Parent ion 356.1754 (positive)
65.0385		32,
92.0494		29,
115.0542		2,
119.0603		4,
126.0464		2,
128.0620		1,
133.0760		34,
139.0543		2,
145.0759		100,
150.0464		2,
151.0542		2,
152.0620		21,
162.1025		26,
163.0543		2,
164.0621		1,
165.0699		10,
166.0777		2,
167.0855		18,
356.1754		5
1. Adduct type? [M+H]+
2. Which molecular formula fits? C23H21N3O
3. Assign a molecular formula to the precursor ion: C23H22N3O+
4. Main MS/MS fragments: 167.0855 C13H11+, 165.0699 C13H9+, 162.1025 C9H12N3+, 145.0759 C9H9N2+, 133.0760 C8H9N2+, 119.0603 C7H7N2+
5. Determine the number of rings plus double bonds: 15
6. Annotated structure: c1ccccc1C(C(=O)NCCc1nc2ccccc2[nH]1)c1ccccc1
7. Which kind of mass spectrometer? Orbitrap ID-X, MSn scans merged into one pseudo-MS2
8. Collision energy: NCE 20/30/40/60 merged
